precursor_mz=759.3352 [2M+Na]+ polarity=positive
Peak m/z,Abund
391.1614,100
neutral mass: 368.1712
formula: C19H23F3N2O2
precursor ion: C38H46F6N4NaO4+
instrument: Bruker timsTOF Pro 2
collision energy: 40 eV
ccs: 263.0
